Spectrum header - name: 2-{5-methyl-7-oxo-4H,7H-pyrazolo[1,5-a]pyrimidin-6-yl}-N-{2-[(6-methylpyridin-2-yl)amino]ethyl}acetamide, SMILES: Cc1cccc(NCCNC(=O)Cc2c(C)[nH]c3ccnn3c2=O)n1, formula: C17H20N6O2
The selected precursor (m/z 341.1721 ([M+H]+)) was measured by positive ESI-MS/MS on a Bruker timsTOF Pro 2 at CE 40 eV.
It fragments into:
30-100%: 162.067 [C8H8N3O+] 135.093 [C8H11N2+] | 5-30%: 233.104 [C11H13N4O2+] 108.057 [C5H6N3+] | 0-5%: 205.109 [C10H13N4O+] 178.098 [C9H12N3O+] 152.119 [C8H14N3+] 134.062 109.077 [C6H9N2+] 92.050 [C6H6N+]
